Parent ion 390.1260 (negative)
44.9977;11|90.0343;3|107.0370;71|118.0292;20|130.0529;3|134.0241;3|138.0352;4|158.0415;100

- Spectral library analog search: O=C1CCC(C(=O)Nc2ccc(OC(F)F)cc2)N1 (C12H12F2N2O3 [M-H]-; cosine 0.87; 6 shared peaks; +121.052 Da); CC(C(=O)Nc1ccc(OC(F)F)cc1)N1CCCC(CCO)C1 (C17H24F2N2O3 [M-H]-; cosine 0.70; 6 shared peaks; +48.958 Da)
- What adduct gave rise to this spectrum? [M+HCOO]-
- Suggest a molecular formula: C18H17F2N3O2
- how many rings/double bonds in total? 11
- Identify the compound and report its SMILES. CCn1cc(NC(=O)Nc2ccc(OC(F)F)cc2)c2ccccc21
- MS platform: Orbitrap ID-X
- CE: 60% (normalized)
